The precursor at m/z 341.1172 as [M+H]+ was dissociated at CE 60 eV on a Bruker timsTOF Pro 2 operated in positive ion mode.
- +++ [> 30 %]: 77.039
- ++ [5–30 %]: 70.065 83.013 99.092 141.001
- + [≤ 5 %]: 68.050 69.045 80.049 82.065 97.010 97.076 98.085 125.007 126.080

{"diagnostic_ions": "77.039 = phenyl", "formula": "C15H20N2O5S", "rdbe": "7", "smiles": "C1CN(C(=O)C(C)C(=O)O)CCCN1S(=O)(=O)c1ccccc1"}
